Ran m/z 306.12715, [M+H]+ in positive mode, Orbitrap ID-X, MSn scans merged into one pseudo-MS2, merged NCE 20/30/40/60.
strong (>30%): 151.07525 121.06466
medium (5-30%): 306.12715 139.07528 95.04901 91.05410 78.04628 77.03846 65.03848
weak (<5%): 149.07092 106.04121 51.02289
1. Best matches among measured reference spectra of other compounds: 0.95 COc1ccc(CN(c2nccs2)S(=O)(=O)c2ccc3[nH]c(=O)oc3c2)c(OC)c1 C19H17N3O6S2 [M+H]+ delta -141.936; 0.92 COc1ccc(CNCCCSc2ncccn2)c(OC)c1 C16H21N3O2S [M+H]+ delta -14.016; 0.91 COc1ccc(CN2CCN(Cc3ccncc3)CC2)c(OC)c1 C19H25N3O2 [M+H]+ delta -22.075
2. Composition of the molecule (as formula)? C15H19N3O2S
3. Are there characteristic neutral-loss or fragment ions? 121.06466 = methoxybenzyl; 91.05410 = benzyl/tropylium; 77.03846 = phenyl
4. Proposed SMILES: c1(OC)cc(OC)ccc1CNc1nc(SC)ncc1C
